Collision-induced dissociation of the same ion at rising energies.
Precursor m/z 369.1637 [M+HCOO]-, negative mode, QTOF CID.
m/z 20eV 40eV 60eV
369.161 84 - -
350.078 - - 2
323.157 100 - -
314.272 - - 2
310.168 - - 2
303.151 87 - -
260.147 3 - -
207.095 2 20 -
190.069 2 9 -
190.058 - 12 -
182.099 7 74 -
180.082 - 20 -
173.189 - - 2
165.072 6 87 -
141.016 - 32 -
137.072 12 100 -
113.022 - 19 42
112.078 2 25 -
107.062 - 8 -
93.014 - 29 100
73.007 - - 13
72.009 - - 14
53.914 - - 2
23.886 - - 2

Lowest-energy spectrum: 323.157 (C17H21F2N2O2-) on top. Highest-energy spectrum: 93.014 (C6H2F-) on top.
{"fragments": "323.157 C17H21F2N2O2-; 303.151 C17H20FN2O2-; 180.082 C10H11FNO-; 137.072 C7H9N2O-; 113.022 C6H3F2-; 112.078 C6H10NO-; 93.014 C6H2F-; 73.007 C6H-", "formula": "C17H22F2N2O2", "smiles": "CCCC(NC(=O)NC1C=CC(CO)C1)c1ccc(F)cc1F"}
